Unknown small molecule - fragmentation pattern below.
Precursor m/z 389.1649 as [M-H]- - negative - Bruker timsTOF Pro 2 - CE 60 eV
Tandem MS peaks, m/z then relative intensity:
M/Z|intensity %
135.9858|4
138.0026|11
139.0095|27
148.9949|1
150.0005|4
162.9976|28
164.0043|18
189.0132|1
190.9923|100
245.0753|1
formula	C19H26N4O3S
smiles	c1(OC)cccc2sc(NC(=O)N3CCC(CN4CCOCC4)CC3)nc12
